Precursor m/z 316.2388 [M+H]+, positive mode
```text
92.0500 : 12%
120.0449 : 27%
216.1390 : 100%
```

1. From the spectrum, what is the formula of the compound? C19H29N3O
2. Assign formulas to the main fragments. 216.1390 C14H18NO+; 120.0449 C7H6NO+; 92.0500 C6H6N+
3. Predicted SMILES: CC1CCC(Nc2ccc(C(=O)N3CCN(C)CC3)cc2)CC1
4. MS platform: Bruker timsTOF Pro 2
5. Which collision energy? 20/40/60 eV combined
6. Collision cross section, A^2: 188.1
